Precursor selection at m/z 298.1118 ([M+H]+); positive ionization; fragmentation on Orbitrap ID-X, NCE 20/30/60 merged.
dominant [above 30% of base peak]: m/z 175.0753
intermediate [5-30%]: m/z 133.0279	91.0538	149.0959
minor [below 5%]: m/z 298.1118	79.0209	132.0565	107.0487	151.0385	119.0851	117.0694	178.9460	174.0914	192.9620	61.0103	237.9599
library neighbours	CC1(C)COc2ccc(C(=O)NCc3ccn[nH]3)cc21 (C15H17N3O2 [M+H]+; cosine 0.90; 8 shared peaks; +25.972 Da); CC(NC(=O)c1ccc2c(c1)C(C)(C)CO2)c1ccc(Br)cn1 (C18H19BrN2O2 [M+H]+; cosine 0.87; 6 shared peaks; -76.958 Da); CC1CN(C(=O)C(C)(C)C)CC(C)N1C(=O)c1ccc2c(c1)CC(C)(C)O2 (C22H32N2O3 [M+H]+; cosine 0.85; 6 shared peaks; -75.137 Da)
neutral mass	297.1035
formula	C14H19NO4S
fragments	175.0753 C11H11O2+, 149.0959 C10H13O+, 133.0279 C8H5O2+, 132.0565 C9H8O+, 91.0538 C7H7+, 79.0209 C2H7OS+
groups	amide, sulfonamide, benzene ring
smiles	CC(C)S(=O)(=O)NC(=O)c1ccc2c(c1)C(C)(C)CO2
name	3,3-dimethyl-N-(propane-2-sulfonyl)-2,3-dihydro-1-benzofuran-5-carboxamide
